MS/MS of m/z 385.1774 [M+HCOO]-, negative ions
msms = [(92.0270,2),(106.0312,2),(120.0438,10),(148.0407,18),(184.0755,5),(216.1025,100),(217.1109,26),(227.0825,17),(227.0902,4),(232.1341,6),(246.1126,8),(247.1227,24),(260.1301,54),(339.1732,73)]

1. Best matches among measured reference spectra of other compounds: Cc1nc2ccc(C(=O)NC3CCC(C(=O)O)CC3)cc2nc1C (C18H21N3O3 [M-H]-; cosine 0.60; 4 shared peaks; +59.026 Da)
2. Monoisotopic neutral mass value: 340.1787
3. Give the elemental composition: C20H24N2O3
4. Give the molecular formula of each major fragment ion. 339.1732 C20H23N2O3-, 260.1301 C15H18NO3-, 247.1227 C17H15N2-, 227.0825 C13H11N2O2-, 217.1109 C13H15NO2-, 216.1025 C13H14NO2-, 148.0407 C8H6NO2-, 120.0438 C7H6NO-
5. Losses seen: CH2O2 (formic acid from the adduct) to 339.1732
6. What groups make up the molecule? amide; alcohol; benzene ring; pyridine
7. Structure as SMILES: c1ccc(COc2cccc(C(=O)NC3CCCCC3CO)c2)cn1
8. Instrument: Bruker timsTOF Pro 2
9. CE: 40 eV
10. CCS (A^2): 194.8
